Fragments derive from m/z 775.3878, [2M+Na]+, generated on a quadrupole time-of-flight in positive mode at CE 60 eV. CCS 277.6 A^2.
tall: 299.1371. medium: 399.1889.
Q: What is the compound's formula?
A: C20H28N2O5
Q: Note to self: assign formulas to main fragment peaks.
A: 399.1889 C20H28N2NaO5+, 299.1371 C15H20N2NaO3+
Q: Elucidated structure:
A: CC(C)(C)OC(=O)NCCC(=O)N1CCCC1c1ccc2c(c1)OCCO2
Q: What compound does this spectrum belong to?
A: tert-butyl N-{3-[2-(2,3-dihydro-1,4-benzodioxin-6-yl)pyrrolidin-1-yl]-3-oxopropyl}carbamate
